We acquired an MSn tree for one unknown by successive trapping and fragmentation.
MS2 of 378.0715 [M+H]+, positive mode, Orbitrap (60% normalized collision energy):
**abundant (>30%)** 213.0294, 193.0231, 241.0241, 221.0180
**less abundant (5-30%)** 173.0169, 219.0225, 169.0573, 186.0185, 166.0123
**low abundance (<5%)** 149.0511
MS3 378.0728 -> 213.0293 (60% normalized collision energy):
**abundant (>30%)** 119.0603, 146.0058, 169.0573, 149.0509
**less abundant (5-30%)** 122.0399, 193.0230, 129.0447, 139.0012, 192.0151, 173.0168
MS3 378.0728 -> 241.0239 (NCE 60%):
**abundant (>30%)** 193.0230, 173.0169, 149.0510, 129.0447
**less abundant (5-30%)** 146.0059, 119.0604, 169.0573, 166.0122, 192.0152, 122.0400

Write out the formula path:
C17H14F2N3O3S+ -(C8H7NO3)-> C9H7F2N2S+
C17H14F2N3O3S+ -(C7H7NO2)-> C10H7F2N2OS+
formula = C17H13F2N3O3S
smiles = Cc1cc(C(F)F)nc2sc(C(=O)Nc3ccc4c(c3)OCO4)c(N)c12
